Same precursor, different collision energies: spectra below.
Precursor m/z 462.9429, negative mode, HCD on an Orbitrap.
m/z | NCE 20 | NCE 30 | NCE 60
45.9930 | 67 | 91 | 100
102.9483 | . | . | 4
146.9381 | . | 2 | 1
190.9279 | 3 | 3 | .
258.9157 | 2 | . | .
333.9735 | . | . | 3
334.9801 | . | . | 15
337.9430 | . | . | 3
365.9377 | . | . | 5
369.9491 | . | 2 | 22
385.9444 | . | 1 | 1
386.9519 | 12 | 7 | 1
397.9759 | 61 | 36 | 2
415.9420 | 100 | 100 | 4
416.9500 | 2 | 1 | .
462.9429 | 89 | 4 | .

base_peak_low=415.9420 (C13H2Cl2F6N3O2-); base_peak_high=45.9930 (NO2-)
Adduct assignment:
[M-H]-
Fragment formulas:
415.9420 C13H2Cl2F6N3O2-; 397.9759 C13H3ClF6N3O3-; 386.9519 C13H3Cl2F6N2O-; 45.9930 NO2-
Which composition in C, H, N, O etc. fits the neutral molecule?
C13H4Cl2F6N4O4
To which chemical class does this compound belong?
Benzene and substituted derivatives / Trifluoromethylbenzenes
Annotation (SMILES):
O=[N+]([O-])c1cc(C(F)(F)F)c(Cl)c([N+](=O)[O-])c1Nc1ncc(C(F)(F)F)cc1Cl
What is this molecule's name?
Fluazinam
